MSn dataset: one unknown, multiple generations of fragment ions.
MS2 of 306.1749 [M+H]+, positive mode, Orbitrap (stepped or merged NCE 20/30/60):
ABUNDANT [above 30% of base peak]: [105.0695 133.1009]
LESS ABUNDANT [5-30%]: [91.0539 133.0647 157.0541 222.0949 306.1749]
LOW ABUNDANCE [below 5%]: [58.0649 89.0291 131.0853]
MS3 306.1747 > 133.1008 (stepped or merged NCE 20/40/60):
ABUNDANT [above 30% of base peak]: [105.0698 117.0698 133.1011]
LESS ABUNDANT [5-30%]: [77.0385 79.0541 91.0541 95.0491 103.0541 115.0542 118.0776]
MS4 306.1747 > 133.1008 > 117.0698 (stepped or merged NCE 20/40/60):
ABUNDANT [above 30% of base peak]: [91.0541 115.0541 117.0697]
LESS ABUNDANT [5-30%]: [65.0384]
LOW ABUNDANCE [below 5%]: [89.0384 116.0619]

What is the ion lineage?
C15H24N5S+ -(C5H11N5S)-> C10H13+ -(CH4)-> C9H9+
formula: C15H23N5S
smiles: CC(C)c1ccc(CNCCCSc2nnnn2C)cc1
name: 3-[(1-methyl-1H-tetrazol-5-yl)sulfanyl]-N-[4-(propan-2-yl)benzyl]propan-1-amine
